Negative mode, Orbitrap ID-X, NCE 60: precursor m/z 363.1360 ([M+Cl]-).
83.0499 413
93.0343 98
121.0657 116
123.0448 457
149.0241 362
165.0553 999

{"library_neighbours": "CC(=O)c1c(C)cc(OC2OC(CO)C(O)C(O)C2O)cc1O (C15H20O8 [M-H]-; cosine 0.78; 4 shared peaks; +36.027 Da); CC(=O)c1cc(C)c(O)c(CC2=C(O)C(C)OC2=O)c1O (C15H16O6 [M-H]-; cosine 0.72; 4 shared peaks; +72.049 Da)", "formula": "C20H24O4", "precursor_ion": "C20H24ClO4-", "fragments": "121.0657 C8H9O-, 93.0343 C6H5O-, 83.0499 C5H7O-"}
